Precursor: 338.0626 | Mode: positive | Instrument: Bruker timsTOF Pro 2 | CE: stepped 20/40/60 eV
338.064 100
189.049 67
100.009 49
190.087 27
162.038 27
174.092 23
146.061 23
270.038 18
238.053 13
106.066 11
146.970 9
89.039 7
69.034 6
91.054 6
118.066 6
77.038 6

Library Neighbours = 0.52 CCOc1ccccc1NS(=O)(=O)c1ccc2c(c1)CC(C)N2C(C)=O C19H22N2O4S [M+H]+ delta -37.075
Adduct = [M+H]+
Formula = C14H15N3O3S2
Fragments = 270.038 C10H12N3O2S2+, 238.053 C11H12NO3S+, 174.092 C11H12NO+, 146.970 C3H3N2OS2+, 146.061 C9H8NO+, 106.066 C7H8N+, 100.009 C3H4N2S+, 89.039 C7H5+
Smiles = C1CC1C(=O)NCc1ccc(S(=O)(=O)Nc2nccs2)cc1
Name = N-({4-[(1,3-thiazol-2-yl)sulfamoyl]phenyl}methyl)cyclopropanecarboxamide
